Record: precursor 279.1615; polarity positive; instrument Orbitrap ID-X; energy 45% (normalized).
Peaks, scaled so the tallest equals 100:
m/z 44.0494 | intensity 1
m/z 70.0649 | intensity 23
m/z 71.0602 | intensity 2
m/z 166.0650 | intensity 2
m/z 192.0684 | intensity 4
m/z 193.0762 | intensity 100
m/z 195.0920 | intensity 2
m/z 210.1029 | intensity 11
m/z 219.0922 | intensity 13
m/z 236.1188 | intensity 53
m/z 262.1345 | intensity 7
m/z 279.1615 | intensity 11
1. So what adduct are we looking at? [M+H]+
2. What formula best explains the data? C17H18N4
3. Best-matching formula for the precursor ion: C17H19N4+
4. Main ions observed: 236.1188 C15H14N3+, 193.0762 C13H9N2+, 70.0649 C4H8N+
5. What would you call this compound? DREADD agonist 21
6. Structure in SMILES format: c1cccc2c1Nc1ccccc1N=C2N1CCNCC1
